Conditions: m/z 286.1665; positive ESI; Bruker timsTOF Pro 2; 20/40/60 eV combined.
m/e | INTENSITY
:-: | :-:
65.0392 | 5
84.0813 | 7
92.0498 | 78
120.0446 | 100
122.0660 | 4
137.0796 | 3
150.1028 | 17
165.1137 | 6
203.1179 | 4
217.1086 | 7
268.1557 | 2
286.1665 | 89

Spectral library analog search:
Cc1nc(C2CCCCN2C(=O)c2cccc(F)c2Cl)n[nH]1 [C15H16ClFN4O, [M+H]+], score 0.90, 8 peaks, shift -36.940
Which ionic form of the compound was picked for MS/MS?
[M+H]+
Formulas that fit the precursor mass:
C15H19N5O (+0.9 ppm), C12H20FN5O2 (-3.1 ppm), C8H24N5O4P (+9.2 ppm); 15 CHNOPSFCl formulas within 10 ppm
What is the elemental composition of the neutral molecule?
C15H19N5O
Class-specific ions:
84.0813 = tetrahydropyridinium (piperidine type)
Structure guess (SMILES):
Cc1ccc(C(=O)N2CCCCC2c2n[nH]c(C)n2)cn1
